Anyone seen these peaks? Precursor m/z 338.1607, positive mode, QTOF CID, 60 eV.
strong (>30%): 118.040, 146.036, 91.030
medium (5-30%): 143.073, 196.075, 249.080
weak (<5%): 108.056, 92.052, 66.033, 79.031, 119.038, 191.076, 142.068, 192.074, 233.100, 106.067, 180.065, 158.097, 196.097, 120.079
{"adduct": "[M+H]+", "formula": "C18H19N5O2", "groups": "amide; benzene ring; pyrazole; pyrimidine", "smiles": "CCc1ccc(CC)c(NC(=O)c2ccnc3c(C(N)=O)cnn23)c1", "name": "N7-(2,5-diethylphenyl)pyrazolo[1,5-a]pyrimidine-3,7-dicarboxamide"}
